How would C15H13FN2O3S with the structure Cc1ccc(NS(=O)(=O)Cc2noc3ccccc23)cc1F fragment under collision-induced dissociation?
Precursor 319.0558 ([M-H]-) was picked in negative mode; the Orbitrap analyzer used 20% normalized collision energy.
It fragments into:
118.029 100 C7H4NO-
123.049 2
124.056 3 C7H7FN-
148.040 3
152.051 5
187.011 3 C7H6FNO2S-
228.083 6
243.094 9
253.078 3
255.094 81
271.089 25
319.056 55 C15H12FN2O3S-
